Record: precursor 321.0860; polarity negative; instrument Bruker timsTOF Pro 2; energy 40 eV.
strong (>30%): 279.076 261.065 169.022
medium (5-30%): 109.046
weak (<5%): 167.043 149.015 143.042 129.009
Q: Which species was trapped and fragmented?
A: [M-H]-
Q: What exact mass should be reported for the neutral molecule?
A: 322.0929
Q: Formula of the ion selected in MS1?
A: C16H12F3N2O2-
Q: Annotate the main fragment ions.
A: 279.076 C14H10F3N2O-; 261.065 C14H8F3N2-; 169.022 C7H3F2N2O-; 109.046 C7H6F-
Q: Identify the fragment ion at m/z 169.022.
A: C7H3F2N2O-
Q: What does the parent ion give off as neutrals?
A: C2H2O (ketene) to 279.076
Q: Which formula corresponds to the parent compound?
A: C16H13F3N2O2
Q: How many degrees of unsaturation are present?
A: 10
Q: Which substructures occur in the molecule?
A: amide; benzene ring; aryl fluoride
Q: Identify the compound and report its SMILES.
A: CC(=O)Nc1cc(F)c(F)cc1NC(=O)c1ccc(F)cc1C
Q: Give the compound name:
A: N-(2-acetamido-4,5-difluorophenyl)-4-fluoro-2-methylbenzamide
